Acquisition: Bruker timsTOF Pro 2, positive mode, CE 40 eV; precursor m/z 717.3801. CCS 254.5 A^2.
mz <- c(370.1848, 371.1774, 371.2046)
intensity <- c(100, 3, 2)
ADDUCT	[2M+Na]+
FORMULA	C17H25N5O3
RDBE	8
